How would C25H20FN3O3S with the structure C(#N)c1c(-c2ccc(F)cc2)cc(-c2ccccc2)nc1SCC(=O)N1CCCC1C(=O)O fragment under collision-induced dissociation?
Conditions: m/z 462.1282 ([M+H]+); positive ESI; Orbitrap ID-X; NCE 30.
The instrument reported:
m/e|Relative intensity (%)|Ion
70.0650|5|C4H8N+
116.0704|12|C5H10NO2+
319.0700|63|C19H12FN2S+
347.0646|100|C20H12FN2OS+
